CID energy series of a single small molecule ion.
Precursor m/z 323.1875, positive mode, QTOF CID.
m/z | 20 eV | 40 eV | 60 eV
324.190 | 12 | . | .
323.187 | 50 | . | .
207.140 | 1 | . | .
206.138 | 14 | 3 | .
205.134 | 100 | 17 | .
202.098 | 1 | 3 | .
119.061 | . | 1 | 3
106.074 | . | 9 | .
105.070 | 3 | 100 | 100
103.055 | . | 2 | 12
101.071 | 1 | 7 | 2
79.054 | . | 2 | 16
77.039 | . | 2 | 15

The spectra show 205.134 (C12H17N2O+) as the strongest signal at low energy, with 105.070 (C8H9+) taking its place at high energy.
1. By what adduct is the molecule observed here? [M+H]+
2. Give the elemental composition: C19H22N4O
3. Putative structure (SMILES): c12ccccc1ncn2CCCNC(=O)NCc1ccccc1C
